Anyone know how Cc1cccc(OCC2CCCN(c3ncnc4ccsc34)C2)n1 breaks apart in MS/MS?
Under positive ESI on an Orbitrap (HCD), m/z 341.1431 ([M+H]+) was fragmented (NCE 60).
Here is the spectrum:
LARGE (>30%): 178.0431 [C8H8N3S+]. MEDIUM (5-30%): 232.0902 [C12H14N3S+]	164.0275 [C7H6N3S+]	81.0697 [C6H9+]	204.0588 [C10H10N3S+]. SMALL (<5%): 79.0540 [C6H7+]	44.0494 [C2H6N+]	135.0011 [C6H3N2S+]	152.0275 [C6H6N3S+]	190.0432 [C9H8N3S+].
